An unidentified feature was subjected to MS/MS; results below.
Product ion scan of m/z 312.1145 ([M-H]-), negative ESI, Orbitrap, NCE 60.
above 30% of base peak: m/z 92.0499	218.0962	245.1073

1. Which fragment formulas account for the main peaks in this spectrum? 245.1073 C17H13N2-
2. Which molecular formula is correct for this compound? C20H15N3O
3. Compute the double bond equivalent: 15
4. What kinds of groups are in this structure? ketone, nitrile, benzene ring, pyrazole
5. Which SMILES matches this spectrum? N#CCC(=O)c1nn(-c2ccccc2)c2c1CCc1ccccc1-2
